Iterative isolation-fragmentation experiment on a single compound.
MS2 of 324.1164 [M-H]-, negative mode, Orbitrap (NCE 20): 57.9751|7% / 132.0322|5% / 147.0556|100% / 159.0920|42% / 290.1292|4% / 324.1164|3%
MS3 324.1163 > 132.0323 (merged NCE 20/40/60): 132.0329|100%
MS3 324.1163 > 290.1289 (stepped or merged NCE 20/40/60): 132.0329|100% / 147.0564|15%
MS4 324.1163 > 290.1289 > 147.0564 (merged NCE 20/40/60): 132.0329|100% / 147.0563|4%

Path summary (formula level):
C18H18N3OS- -(H2S)-> C18H16N3O-
1. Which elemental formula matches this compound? C18H19N3OS
2. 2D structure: COc1ccc(NC(=S)NCCc2c[nH]c3ccccc23)cc1
